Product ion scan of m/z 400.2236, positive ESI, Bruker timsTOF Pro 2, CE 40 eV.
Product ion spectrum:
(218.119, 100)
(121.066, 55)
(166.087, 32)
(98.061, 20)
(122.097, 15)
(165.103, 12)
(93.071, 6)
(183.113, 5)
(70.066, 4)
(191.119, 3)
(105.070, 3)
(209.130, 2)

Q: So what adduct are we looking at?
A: [M+H]+
Q: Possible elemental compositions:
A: C22H29N3O4 (+1.3 ppm), C19H33ClF3NO2 (+2.8 ppm), C22H30ClN5 (-6.6 ppm); 63 CHNOPSFCl formulas within 10 ppm
Q: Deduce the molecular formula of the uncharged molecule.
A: C22H29N3O4
Q: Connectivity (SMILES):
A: CC(NC(=O)N1CC2CC3CC2C1C3O)c1ccc(OCC(=O)NC2CC2)cc1
